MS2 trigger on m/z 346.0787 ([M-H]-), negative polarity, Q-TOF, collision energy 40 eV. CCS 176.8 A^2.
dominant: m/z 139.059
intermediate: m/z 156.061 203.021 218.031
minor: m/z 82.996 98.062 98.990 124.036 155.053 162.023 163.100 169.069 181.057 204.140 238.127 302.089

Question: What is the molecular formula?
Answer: C14H21NO5S2
Question: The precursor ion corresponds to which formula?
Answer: C14H20NO5S2-
Question: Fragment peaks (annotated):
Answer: 302.089 C13H20NO3S2-, 218.031 C8H12NO2S2-, 203.021 C8H11O2S2-, 156.061 C8H12OS-, 139.059 C8H11S-, 82.996 C4H3S-
Question: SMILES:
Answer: CC(C)(C)c1sc(C(=O)O)cc1S(=O)(=O)N1CCCC1CO
